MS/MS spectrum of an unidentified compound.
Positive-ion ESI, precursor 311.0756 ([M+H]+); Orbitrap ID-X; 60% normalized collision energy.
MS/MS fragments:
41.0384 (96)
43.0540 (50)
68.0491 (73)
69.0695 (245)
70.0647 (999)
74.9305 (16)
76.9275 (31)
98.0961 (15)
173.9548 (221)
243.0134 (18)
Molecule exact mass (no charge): 310.0681
Proposed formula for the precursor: C14H20BrN2O+
MS2 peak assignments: 173.9548 C5H5BrNO+, 70.0647 C4H8N+, 69.0695 C5H9+
What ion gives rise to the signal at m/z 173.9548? C5H5BrNO+
Neutral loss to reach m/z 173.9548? C9H15N
Diagnostic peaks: 70.0647 = pyrrolinium (proline/pyrrolidine immonium)
Molecular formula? C14H19BrN2O
IHD? 6
What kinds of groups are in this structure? tertiary amine; pyridine; pyrrolidine; aryl bromide
What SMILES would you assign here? Brc1cnccc1OC1CCN(C2CCCC2)C1
